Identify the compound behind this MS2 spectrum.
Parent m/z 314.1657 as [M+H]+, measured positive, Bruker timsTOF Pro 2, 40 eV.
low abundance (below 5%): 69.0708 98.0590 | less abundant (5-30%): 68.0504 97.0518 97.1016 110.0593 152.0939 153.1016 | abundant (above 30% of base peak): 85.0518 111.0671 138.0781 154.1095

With [M+H]+ as the ion type, we get M = 314.1657 - 1.0073 = 313.1584.
Candidate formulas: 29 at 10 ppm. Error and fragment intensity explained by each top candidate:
C8H18F3N9O -0.7 ppm, 100%
C18H20FN3O -2.0 ppm, 100%
C11H17F2N9 +3.0 ppm, 100%
C13H23N5O2S +3.8 ppm, 100%
C10H19N9O3 -8.5 ppm, 100%
Tie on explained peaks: C13H23N5O2S vs C11H17F2N9. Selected C13H23N5O2S at +3.8 ppm, RDBE 5.
Fragments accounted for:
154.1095 C6H12N5+, loss of C7H12O2S
152.0939 C6H10N5+, loss of C7H14O2S
138.0781 C5H8N5+, loss of C8H16O2S
111.0671 C4H7N4+, loss of C9H17NO2S
97.1016 C7H13+, loss of C6H11N5O2S
85.0518 C2H5N4+, loss of C11H19NO2S
68.0504 C4H6N+, loss of C9H18N4O2S
Interpreted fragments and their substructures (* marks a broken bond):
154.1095 *N1CCN(c2nc[nH]n2)CC1
152.0939 *N1CCN(c2nc[nH]n2)CC1
97.1016 *CC1CCCCC1
85.0518 *N(*)c1nc[nH]n1
The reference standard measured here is 1-cyclohexylmethanesulfonyl-4-(1H-1,2,4-triazol-3-yl)piperazine, C13H23N5O2S, C1CN(S(=O)(=O)CC2CCCCC2)CCN1c1nc[nH]n1.
Exact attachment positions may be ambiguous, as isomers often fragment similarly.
